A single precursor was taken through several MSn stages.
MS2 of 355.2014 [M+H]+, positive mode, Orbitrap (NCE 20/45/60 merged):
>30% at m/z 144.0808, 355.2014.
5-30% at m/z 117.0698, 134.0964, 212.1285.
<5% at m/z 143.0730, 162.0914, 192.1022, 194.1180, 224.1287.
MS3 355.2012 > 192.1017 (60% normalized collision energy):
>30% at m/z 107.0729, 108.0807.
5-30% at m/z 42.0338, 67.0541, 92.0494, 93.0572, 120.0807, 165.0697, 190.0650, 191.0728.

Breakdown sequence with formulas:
C21H27N2O3+ -(C10H13NO)-> C11H14NO2+
{"formula": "C21H26N2O3", "class": "Alkaloids and derivatives > Yohimbine alkaloids", "np_class": "Alkaloids > Tryptophan alkaloids", "smiles": "C1(O)CCC2CN3CCc4c([nH]c5ccccc45)C3CC2C1C(=O)OC", "reported_from": "Catharanthus roseus, Rauvolfia serpentina, Uncaria callophylla, Catharanthus lanceus and others"}
